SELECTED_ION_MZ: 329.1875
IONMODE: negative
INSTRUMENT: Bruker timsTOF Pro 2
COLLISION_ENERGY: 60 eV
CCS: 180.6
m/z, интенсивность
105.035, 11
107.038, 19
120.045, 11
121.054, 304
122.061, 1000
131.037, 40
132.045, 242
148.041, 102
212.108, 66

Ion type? [M-H]-
Neutral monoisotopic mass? 330.1943
Ion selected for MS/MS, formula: C19H25N2O3-
Key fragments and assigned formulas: 212.108 C14H14NO-; 148.041 C8H6NO2-; 132.045 C8H6NO-; 122.061 C7H8NO-; 121.054 C7H7NO-
Give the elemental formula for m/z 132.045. C8H6NO-
Seeing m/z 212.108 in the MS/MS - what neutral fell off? C5H11NO2
Q: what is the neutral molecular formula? C19H26N2O3
What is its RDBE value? 8
Identify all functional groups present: amide; phenol; benzene ring; pyrrolidine
Annotation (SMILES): Cc1ccc(O)c(NC(=O)C2CCCCC2C(=O)N2CCCC2)c1
Name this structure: N-(2-hydroxy-5-methylphenyl)-2-(pyrrolidine-1-carbonyl)cyclohexane-1-carboxamide
